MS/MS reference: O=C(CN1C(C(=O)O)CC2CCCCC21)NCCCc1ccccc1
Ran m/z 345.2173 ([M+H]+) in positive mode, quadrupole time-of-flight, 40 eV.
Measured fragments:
| mass | Abund | Annotation |
| ---: | ---: | ---: |
| 81.0711 | 5 | C6H9+ |
| 88.0407 | 8 | C3H6NO2+ |
| 109.1020 | 12 | C8H13+ |
| 136.1127 | 42 | C9H14N+ |
| 154.1235 | 13 | C9H16NO+ |
| 182.1182 | 100 | C10H16NO2+ |
| 219.1502 | 32 | C13H19N2O+ |
| 299.2126 | 48 | C19H27N2O+ |
CCS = 181.4
